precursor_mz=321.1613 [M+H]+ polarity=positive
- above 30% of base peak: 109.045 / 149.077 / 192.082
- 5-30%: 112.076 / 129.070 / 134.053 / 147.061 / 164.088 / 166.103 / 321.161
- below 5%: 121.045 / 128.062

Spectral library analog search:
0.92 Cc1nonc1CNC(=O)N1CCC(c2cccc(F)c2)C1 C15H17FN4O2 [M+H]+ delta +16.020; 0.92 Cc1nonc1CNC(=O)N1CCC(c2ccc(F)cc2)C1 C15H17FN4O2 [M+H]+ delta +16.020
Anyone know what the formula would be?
C17H21FN2O3
Formula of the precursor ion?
C17H22FN2O3+
Identify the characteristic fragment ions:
109.045 = fluorobenzyl
DBE:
8
Translate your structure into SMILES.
O=C(O)C1CCC(NC(=O)N2CCC(c3ccccc3F)C2)C1
Annotated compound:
rac-(1R,3S)-3-{[3-(2-fluorophenyl)pyrrolidine-1-carbonyl]amino}cyclopentane-1-carboxylic acid
Instrument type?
Bruker timsTOF Pro 2
Which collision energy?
stepped 20/40/60 eV
Collision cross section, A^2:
177.9
